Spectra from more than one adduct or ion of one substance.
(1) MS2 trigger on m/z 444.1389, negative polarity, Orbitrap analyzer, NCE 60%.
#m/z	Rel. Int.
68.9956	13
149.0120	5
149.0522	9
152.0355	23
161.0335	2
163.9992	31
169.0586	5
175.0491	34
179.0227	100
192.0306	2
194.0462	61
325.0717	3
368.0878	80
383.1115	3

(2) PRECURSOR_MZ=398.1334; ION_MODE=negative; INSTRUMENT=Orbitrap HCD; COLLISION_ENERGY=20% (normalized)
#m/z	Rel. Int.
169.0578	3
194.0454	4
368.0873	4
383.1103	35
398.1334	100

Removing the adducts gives 399.1407 from 444.1389 as [M+HCOO]-, 399.1407 from 398.1334 as [M-H]-.
What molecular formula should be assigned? C18H20F3N3O4. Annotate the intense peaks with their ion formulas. from the [M-H]- precursor, 383.1103 C17H16F3N3O4-, 368.0873 C16H13F3N3O4-, 194.0454 C9H8NO4-. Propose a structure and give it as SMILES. COc1cc(NC(=O)Cn2nc(C(F)(F)F)c3c2CCC3)cc(OC)c1OC.
